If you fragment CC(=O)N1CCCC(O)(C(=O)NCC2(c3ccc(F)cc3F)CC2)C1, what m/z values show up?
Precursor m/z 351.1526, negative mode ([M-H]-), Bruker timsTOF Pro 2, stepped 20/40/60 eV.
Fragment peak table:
98.062|10.2% = C5H8NO-,113.040|10.1% = C9H5-,133.046|46.2% = C9H6F-,140.072|42.2% = C7H10NO2-,153.052|12.3% = C9H7F2-,162.073|93.9% = C10H9FN-,309.143|76.5% = C16H19F2N2O2-,351.153|100.0% = C18H21F2N2O3-
